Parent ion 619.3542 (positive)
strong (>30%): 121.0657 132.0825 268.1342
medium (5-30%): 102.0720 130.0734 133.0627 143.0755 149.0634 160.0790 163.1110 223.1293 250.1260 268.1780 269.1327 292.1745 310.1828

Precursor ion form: [2M+H]+. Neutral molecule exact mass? 309.1740. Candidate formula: C17H24FNO3. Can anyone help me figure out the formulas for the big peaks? 268.1342 C14H19FNO3+; 143.0755 C7H10FNO+; 132.0825 C6H11FNO+. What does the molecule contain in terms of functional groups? amide; alcohol; benzene ring; pyrrolidine. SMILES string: Cc1ccc(C(C)C)c(OCC(=O)N2CC(F)CC2CO)c1. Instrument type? Bruker timsTOF Pro 2. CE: 60 eV. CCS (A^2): 241.0.
